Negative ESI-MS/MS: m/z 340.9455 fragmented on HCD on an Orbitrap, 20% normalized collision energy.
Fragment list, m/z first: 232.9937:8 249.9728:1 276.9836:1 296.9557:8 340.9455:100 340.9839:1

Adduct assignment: [M-H]-. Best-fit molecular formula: C12H7ClN2O4S2. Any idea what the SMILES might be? N#Cc1cc(NS(=O)(=O)c2ccc(C(=O)O)s2)ccc1Cl.
